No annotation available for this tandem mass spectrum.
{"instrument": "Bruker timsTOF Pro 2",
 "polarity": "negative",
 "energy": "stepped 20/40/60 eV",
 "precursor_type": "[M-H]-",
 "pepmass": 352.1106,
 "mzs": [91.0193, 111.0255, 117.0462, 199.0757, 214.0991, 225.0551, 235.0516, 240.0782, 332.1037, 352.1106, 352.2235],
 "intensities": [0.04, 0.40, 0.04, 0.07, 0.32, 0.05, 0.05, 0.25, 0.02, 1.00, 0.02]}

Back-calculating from [M-H]-, 352.1106 + 1.0073 yields a neutral mass of 353.1179 Da.
formula_candidates=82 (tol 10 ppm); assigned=C19H16FN3O3; error=+0.9 ppm; rdbe=13
Annotated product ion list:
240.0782 C13H10N3O2-, loss of C6H5FO
214.0991 C12H12N3O-, loss of C7H3FO2
111.0255 C6H4FO-, loss of C13H11N3O2
91.0193 C6H3O-, loss of C13H12FN3O2
Solution: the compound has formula C19H16FN3O3 and SMILES [nH]1c(-c2cccc(NC(=O)c3ccc(O)cc3F)c2)nc(CC)cc1=O.
